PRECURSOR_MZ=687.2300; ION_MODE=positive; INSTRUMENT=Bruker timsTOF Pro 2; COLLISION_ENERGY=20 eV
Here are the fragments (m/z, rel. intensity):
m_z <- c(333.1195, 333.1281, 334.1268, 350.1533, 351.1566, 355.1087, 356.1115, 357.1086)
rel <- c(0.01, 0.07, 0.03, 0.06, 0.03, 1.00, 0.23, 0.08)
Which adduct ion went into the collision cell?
[2M+Na]+
Monoisotopic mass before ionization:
332.1195
Based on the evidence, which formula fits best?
C17H20N2O3S
Assign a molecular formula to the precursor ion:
C34H40N4NaO6S2+
